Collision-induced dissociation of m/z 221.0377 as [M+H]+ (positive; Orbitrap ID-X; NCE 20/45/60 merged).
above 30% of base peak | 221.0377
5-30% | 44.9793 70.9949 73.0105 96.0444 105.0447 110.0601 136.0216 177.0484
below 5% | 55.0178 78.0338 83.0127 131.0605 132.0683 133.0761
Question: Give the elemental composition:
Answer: C10H8N2O2S
Question: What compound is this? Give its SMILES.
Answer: Cc1nc(-c2ccccn2)sc1C(=O)O
